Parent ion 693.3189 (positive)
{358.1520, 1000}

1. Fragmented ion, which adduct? [2M+Na]+
2. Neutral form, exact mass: 335.1634
3. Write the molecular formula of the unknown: C20H21N3O2
4. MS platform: Bruker timsTOF Pro 2
5. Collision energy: 20 eV
